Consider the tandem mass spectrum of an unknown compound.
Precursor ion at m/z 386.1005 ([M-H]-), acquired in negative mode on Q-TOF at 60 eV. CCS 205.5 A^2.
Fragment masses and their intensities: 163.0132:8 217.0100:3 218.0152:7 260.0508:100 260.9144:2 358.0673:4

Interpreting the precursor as [M-H]- gives M = 386.1005 + 1.0073, i.e. 387.1078 Da.
Of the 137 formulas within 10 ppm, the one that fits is C19H21N3O2S2 (+0.7 ppm, RDBE 11).
Key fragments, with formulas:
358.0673 C17H16N3O2S2-, loss of ethylene (C2H4)
260.0508 C12H10N3O2S-, loss of C7H10S
218.0152 C10H6N2O2S-, loss of C9H14NS
Q: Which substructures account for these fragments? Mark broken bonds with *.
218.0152 *N(*)C(=O)c1ccc2c(c1)NC(=O)CCS2
What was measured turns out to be O=C1CCSc2ccc(C(=O)N3CCN(Cc4cccs4)CC3)cc2N1, i.e. C19H21N3O2S2.
